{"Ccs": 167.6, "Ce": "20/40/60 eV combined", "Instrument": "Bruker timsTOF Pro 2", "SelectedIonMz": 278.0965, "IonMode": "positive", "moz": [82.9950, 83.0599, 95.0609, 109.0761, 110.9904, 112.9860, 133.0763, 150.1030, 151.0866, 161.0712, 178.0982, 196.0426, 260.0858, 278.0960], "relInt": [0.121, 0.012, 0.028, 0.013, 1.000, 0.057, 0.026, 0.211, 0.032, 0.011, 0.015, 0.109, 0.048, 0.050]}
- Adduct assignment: [M+H]+
- Which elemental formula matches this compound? C13H15N3O2S
- Please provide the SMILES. Cn1cc(C2OCCC2NC(=O)c2ccsc2)cn1
